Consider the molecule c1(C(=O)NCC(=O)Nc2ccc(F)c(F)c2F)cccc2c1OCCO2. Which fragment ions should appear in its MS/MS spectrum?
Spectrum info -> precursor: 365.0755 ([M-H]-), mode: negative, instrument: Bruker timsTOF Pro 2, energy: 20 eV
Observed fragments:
[365.0755,100]
[345.0692,74]
[300.0351,18]
[218.0458,11]
[209.0166,3]
[154.0106,39]
[146.0220,10]
